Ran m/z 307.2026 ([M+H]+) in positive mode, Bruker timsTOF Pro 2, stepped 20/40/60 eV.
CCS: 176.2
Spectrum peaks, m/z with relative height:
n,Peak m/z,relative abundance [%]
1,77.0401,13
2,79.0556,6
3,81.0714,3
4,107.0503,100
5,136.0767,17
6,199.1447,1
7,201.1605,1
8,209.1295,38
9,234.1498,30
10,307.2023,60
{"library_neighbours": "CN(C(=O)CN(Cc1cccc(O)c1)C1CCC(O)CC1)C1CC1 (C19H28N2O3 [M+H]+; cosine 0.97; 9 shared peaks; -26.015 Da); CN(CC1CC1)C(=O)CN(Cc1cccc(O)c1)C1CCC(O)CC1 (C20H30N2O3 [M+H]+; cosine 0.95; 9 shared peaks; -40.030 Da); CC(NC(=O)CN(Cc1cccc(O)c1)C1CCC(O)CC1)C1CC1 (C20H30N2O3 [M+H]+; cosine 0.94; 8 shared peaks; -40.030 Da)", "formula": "C17H26N2O3", "precursor_ion": "C17H27N2O3+", "name": "2-{[(3-hydroxyphenyl)methyl][(1r,4r)-4-hydroxycyclohexyl]amino}-N,N-dimethylacetamide", "smiles": "CN(C)C(=O)CN(Cc1cccc(O)c1)C1CCC(O)CC1"}
